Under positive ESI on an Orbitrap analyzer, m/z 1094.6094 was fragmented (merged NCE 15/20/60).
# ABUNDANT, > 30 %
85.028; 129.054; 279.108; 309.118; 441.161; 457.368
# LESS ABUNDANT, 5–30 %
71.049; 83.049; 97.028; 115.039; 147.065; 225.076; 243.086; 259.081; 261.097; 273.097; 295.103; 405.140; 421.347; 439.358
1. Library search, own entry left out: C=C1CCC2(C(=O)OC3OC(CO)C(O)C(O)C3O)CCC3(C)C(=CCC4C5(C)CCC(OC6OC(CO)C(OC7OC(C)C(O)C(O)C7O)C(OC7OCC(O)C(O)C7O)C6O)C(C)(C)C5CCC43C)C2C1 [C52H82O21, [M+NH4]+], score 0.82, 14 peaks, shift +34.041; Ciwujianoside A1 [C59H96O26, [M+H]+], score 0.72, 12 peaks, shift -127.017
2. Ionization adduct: [M+NH4]+
3. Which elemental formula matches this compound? C53H88O22
4. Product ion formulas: 457.368 C30H49O3+, 309.118 C12H21O9+, 295.103 C11H19O9+, 279.108 C11H19O8+, 243.086 C11H15O6+, 147.065 C6H11O4+, 129.054 C6H9O3+, 85.028 C4H5O2+
5. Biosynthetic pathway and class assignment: Terpenoids; Triterpenoids
6. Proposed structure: CC1OC(OC2C(OC3COC(OC4CCC5(C)C(CCC6(C)C5CCC57OCC8(CCC(C)(CO)CC85)C(O)CC67C)C4(C)C)C(OC4OC(CO)C(O)C(O)C4O)C3O)OC(CO)C(O)C2O)C(O)C(O)C1O
7. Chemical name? ardisicrenoside A
8. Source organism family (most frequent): Primulaceae
